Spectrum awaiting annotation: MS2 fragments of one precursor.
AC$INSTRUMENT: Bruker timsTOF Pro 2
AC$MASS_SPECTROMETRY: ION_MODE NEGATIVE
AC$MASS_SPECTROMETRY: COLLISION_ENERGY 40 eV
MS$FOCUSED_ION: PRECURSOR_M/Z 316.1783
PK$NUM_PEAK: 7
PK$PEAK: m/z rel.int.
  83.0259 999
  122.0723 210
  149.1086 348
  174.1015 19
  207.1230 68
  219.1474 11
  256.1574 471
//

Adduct [M-H]- -> M = 316.1783 + 1.0073 = 317.1856 Da
Of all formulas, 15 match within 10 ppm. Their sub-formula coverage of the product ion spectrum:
C16H23N5O2 +1.3 ppm, 100%
C13H24FN5O3 -2.3 ppm, 100%
C14H28N3O3P -3.9 ppm, 96%
C15H28ClN3O2 -4.5 ppm, 95%
C13H27N5O2S -9.4 ppm, 100%
Tie-break: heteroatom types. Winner C16H23N5O2 (+1.3 ppm, RDBE 8); runner-up C13H24FN5O3 needs more element kinds.
Assign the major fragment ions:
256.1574 C14H18N5-, loss of C2H4O2
149.1086 C9H13N2-, loss of C7H9N3O2
122.0723 C6H8N3-, loss of C10H14N2O2
83.0259 C3H3N2O-, loss of C13H19N3O
Suggested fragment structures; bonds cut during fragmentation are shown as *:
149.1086 *c1cc(C2CCCCC2)[nH]n1
83.0259 *c1noc(C)n1
Result: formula C16H23N5O2, SMILES Cc1nc(C(C)(C)NC(=O)c2cc(C3CCCCC3)[nH]n2)no1
